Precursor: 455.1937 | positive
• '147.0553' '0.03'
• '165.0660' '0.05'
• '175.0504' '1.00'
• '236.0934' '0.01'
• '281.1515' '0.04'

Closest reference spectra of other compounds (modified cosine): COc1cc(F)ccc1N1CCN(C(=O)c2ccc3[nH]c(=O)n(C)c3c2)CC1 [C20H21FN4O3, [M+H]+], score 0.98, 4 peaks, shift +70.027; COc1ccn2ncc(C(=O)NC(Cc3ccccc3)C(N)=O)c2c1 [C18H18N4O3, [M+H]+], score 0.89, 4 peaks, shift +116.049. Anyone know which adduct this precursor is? [M+H]+. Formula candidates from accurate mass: C24H22N8O2 (-0.3 ppm), C21H26ClF3N6 (+1.0 ppm), C19H25F3N8S (-2.4 ppm), C15H29Cl2FN10O (-5.0 ppm); 115 CHNOPSFCl formulas within 5 ppm. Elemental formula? C24H22N8O2. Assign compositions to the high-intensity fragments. 281.1515 C15H17N6+, 175.0504 C9H7N2O2+. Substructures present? amide, aniline nitrogen, benzene ring, imidazole, pyrazole, pyrimidine. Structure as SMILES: Cn1c(=O)[nH]c2ccc(C(=O)NCCC3CN(c4ncnc5[nH]ncc45)c4ccccc43)cc21. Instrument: Orbitrap ID-X. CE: NCE 45%.
